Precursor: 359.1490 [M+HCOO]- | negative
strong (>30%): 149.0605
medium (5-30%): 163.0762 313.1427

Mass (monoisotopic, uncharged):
314.1518
Proposed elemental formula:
C19H22O4
Precursor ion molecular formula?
C20H23O6-
Which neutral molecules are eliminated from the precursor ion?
CH2O2 (formic acid from the adduct) to 313.1427
Assign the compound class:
Phenylpropanoids and polyketides > Diarylheptanoids > Linear diarylheptanoids
Natural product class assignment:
Shikimates and Phenylpropanoids; Diarylheptanoids; Linear diarylheptanoids
Record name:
Platyphyllonol
SMILES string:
O=C(CCc1ccc(O)cc1)CC(O)CCc1ccc(O)cc1
Name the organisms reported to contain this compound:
Alnus japonica, Curcuma kwangsiensis and 4 more
Instrument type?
Orbitrap ID-X
Which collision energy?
NCE 30%
